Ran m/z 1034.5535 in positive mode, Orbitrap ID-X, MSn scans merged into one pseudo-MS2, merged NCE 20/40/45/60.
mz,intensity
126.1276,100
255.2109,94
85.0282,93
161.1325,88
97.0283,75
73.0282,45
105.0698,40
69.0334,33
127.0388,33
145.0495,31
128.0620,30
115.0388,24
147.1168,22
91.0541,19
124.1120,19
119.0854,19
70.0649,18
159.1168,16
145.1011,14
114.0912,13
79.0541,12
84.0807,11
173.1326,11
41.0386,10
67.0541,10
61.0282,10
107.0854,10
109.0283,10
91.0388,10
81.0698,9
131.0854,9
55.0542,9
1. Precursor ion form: [M+H]+
2. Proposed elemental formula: C50H83NO21
3. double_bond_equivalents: 10
4. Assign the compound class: Lipids and lipid-like molecules > Steroids and steroid derivatives > Steroidal glycosides
5. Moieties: alcohol, secondary amine, glycoside, piperidine, steroid-type tetracycle
6. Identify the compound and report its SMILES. CC1CCC2(NC1)OC1CC3C4CCC5CC(OC6OC(CO)C(OC7OC(CO)C(O)C(OC8OCC(O)C(O)C8O)C7OC7OC(CO)C(O)C(O)C7O)C(O)C6O)CCC5(C)C4CCC3(C)C1C2C
7. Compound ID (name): Tomatine
